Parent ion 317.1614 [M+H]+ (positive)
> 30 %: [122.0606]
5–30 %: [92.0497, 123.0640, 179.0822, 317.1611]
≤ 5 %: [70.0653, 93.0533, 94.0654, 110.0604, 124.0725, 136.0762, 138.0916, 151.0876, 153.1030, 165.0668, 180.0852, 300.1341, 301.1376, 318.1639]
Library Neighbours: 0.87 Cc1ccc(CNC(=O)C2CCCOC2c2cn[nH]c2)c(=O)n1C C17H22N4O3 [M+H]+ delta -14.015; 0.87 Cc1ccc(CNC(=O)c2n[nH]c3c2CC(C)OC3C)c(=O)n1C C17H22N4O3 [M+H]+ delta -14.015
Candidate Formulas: C8H22ClFN8O2 (+0.9 ppm), C16H20N4O3 (+1.8 ppm), C12H24F3N2O2P (+4.3 ppm), C10H21N8O2P (+5.1 ppm); 36 CHNOPSFCl formulas within 10 ppm
Formula: C16H20N4O3
Smiles: n1oc(C2CCCN2C(=O)NCc2cccnc2OC)cc1C
Name: N-[(2-methoxypyridin-3-yl)methyl]-2-(3-methyl-1,2-oxazol-5-yl)pyrrolidine-1-carboxamide
Instrument: Bruker timsTOF Pro 2
Collision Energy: 20 eV
Ccs: 172.4
